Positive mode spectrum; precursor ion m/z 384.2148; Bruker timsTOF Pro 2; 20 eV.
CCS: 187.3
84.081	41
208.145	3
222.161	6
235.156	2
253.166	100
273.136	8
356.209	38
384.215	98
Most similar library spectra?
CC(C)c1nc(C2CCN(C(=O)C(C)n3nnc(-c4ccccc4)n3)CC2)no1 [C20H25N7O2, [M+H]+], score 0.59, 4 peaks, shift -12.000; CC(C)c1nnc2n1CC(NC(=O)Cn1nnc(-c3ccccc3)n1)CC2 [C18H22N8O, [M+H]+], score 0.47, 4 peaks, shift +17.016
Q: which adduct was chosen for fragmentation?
[M+H]+
If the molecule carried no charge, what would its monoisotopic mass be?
383.2070
Which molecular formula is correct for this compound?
C19H25N7O2
For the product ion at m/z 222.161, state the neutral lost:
C7H6N4O
Structure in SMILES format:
CN1CCCC1C(=O)N1CCN(C(=O)Cn2nnc(-c3ccccc3)n2)CC1
